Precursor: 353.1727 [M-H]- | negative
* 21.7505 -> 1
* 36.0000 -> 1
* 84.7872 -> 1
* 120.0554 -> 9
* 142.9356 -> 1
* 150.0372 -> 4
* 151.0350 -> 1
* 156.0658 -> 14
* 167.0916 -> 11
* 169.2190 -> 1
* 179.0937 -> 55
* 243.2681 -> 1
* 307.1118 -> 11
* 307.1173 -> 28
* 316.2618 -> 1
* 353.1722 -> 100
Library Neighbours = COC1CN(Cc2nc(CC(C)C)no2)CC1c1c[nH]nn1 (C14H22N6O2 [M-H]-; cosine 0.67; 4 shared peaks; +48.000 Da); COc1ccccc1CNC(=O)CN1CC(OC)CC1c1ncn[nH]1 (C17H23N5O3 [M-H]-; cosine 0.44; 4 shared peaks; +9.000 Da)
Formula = C18H22N6O2
Rdbe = 11
Smiles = COC1CN(Cc2nc(CCc3ccccc3)no2)CC1c1c[nH]nn1
Instrument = Bruker timsTOF Pro 2
Collision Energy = 20/40/60 eV combined
Ccs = 199.4
